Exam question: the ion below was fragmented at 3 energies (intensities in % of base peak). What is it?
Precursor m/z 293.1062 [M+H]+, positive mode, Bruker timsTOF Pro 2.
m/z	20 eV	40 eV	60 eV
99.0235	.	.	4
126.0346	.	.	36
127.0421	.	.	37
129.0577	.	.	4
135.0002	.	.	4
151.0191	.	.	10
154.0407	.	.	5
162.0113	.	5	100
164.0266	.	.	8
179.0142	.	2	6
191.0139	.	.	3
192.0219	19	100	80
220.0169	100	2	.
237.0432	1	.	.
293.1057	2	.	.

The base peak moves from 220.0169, C11H7ClNO2+, at the lowest energy to 162.0113, C9H5ClN+, at the highest.
FRAGMENTS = 220.0169 C11H7ClNO2+; 192.0219 C10H7ClNO+; 162.0113 C9H5ClN+; 127.0421 C9H5N+; 126.0346 C9H4N+
FORMULA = C15H17ClN2O2
SMILES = CC(C)(C)NC(=O)COc1ccc(Cl)c2cccnc12
